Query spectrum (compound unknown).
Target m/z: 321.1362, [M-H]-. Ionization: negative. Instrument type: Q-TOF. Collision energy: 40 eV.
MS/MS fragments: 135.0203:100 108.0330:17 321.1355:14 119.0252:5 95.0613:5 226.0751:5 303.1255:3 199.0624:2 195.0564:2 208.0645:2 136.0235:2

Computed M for [M-H]-: 321.1362 + 1.0073 = 322.1435
Q: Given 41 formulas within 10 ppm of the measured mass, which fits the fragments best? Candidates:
C9H20FN8O2P +1.2 ppm, 99%
C18H18N4O2 +1.6 ppm, 99%
C15H19FN4O3 -2.0 ppm, 96%
C16H23N2O3P -3.6 ppm, 92%
C15H22N4O2S -8.9 ppm, 94%
Rather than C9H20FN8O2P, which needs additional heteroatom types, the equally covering C18H18N4O2 is selected (+1.6 ppm, RDBE 12).
Fragment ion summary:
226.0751 C13H10N2O2-, loss of C5H7N2
135.0203 C6H3N2O2-, loss of C12H14N2
119.0252 C6H3N2O-, loss of C12H14N2O
108.0330 C5H4N2O-, loss of C13H13N2O
95.0613 C5H7N2-, loss of C13H10N2O2
Formula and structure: C18H18N4O2; Cc1cc(C)n(Cc2ccc(C(=O)Nc3cnccc3O)cc2)n1
